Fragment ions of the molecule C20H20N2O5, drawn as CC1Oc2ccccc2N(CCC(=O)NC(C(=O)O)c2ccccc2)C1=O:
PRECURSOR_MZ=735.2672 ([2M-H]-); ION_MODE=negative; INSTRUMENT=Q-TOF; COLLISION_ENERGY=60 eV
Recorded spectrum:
strong (> 30 %): 162.056
medium (5–30 %): 108.046, 216.067
Collision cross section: 257.4
